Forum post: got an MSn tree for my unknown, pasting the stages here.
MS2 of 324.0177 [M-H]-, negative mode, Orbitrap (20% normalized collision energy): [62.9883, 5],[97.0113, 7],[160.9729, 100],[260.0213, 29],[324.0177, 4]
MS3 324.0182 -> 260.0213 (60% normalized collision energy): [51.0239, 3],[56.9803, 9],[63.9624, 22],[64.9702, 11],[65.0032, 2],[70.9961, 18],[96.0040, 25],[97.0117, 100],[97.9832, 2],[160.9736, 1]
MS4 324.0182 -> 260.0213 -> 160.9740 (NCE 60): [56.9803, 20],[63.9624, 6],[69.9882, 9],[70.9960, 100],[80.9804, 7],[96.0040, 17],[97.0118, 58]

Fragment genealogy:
C11H12F2NO4S2- -(CHFO2)-> C10H11FNO2S2- -(C5H6FN)-> C5H5O2S2-
Q: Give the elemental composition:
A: C11H13F2NO4S2
Q: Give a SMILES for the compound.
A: Cc1ccsc1S(=O)(=O)N1CCC(C(=O)O)C(F)(F)C1
